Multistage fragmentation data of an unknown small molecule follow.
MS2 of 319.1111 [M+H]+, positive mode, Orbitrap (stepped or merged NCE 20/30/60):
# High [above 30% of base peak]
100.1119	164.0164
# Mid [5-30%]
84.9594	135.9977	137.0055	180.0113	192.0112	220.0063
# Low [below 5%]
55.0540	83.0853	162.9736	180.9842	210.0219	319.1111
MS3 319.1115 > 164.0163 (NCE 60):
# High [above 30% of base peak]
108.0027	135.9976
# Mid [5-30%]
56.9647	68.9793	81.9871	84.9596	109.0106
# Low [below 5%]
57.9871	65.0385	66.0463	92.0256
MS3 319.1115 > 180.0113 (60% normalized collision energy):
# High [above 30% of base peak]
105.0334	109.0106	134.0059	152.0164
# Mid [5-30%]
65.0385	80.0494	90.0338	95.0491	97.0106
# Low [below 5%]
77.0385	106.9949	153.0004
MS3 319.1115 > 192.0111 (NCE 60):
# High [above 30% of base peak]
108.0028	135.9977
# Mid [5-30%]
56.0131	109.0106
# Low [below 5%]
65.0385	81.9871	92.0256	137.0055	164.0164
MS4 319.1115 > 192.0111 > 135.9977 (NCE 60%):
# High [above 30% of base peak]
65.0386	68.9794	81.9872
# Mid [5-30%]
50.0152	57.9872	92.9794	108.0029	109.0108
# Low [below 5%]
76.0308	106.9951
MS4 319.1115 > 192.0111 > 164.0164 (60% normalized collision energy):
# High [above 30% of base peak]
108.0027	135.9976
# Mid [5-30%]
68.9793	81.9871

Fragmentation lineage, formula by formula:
C16H19N2O3S+ -(C8H13NO2)-> C8H6NOS+
C16H19N2O3S+ -(C8H13NO)-> C8H6NO2S+
C16H19N2O3S+ -(C7H13NO)-> C9H6NO2S+ -(CO)-> C8H6NOS+
Formula	C16H18N2O3S
Smiles	CC1CCCCN1C(=O)Cn1c(=O)sc2ccccc2c1=O
